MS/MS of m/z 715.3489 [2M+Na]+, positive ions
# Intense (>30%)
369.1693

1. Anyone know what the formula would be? C21H22N4O
2. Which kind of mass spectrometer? Bruker timsTOF Pro 2
3. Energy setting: 40 eV
4. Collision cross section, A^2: 272.4
